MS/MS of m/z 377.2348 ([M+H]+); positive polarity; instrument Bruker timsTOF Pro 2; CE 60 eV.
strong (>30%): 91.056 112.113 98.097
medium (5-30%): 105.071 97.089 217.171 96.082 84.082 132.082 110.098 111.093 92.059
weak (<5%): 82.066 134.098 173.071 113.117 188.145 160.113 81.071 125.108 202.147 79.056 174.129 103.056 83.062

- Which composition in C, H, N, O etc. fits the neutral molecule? C23H28N4O
- Contained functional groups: tertiary amine; benzene ring; piperazine; pyrimidine
- Compound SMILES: CC1(C)CN(CCc2nc3ccccc3c(=O)[nH]2)CCN1Cc1ccccc1
